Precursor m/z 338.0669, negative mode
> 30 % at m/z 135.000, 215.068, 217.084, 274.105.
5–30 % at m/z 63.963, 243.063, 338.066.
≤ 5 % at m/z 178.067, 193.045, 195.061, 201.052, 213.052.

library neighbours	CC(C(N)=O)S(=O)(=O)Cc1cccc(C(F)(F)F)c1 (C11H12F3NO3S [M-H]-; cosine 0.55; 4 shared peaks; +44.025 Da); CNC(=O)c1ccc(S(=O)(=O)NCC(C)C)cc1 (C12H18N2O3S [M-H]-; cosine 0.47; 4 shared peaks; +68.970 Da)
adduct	[M-H]-
formula	C16H15F2NO3S
smiles	CNC(=O)CS(=O)(=O)C(c1ccc(F)cc1)c1ccc(F)cc1
name	2-[bis(4-fluorophenyl)methanesulfonyl]-N-methylacetamide
instrument	Bruker timsTOF Pro 2
collision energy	stepped 20/40/60 eV
ccs	173.4
